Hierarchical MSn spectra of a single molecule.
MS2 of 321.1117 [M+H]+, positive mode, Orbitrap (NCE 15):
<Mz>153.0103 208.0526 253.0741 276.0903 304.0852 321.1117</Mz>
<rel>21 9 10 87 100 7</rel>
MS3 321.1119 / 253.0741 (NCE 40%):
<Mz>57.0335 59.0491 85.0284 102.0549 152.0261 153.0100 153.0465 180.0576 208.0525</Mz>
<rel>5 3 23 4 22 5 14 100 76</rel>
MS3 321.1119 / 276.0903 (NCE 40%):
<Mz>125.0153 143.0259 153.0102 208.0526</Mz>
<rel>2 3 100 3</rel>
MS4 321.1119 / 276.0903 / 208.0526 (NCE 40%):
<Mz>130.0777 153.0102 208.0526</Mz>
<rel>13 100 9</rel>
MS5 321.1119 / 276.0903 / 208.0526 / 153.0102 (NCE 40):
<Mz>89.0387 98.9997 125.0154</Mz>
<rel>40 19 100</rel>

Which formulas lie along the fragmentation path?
C15H18ClN4O2+, minus C3H4N2 gives C12H14ClN2O2+
C15H18ClN4O2+, minus CH3NO gives C14H15ClN3O+, minus C3H4N2 gives C11H11ClNO+, minus C3H5N gives C8H6ClO+
formula	C15H17ClN4O2
smiles	Cc1cc(C(=O)NC(C)(Cn2cccn2)C(N)=O)ccc1Cl
